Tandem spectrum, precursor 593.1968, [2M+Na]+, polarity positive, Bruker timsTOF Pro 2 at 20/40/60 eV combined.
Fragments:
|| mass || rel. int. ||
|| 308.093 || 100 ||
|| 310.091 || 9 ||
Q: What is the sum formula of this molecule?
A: C13H19NO4S
Q: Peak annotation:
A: 308.093 C13H19NNaO4S+
Q: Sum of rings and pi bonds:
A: 5
